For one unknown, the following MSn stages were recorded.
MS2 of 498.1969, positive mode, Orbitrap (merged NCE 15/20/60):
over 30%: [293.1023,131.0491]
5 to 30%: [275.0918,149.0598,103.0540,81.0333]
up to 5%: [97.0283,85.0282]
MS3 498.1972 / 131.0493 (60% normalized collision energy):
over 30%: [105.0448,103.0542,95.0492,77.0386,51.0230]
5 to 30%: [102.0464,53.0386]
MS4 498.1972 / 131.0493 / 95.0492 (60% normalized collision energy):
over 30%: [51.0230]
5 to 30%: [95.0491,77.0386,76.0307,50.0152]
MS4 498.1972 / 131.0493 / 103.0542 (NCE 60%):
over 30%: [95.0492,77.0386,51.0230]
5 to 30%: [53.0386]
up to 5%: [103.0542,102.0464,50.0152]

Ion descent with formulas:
C23H32NO11+, minus C14H25NO10 gives C9H7O+, minus C3 gives C6H7O+
C23H32NO11+, minus C14H25NO10 gives C9H7O+, minus CO gives C8H7+
Name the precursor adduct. [M+NH4]+
What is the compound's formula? C23H28O11
Identify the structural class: Fatty acyl glycosides
Annotation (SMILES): COC(=O)C1=CC(O)C(O)C(OC2OC(COC(=O)C=Cc3ccccc3)C(O)C(O)C2O)C1
